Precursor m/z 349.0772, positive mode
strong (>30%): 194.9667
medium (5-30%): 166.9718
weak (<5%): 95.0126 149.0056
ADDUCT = [M+H]+
NEUTRAL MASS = 348.0699
FORMULA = C17H17ClN2O2S
SMILES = CN(C)C(CNC(=O)c1sc2ccccc2c1Cl)c1ccco1
INSTRUMENT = Orbitrap ID-X
COLLISION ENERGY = NCE 60%
